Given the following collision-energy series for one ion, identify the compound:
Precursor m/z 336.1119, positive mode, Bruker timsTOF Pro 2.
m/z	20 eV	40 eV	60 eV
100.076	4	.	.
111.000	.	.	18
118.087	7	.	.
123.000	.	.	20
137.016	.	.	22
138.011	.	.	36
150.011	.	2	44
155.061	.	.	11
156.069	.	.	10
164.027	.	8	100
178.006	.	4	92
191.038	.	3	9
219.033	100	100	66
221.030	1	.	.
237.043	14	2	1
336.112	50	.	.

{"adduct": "[M+H]+", "formula": "C16H18ClN3O3", "smiles": "Cc1[nH]c(-c2cccc(Cl)c2)nc1C(=O)N(C)C1COCC1O"}
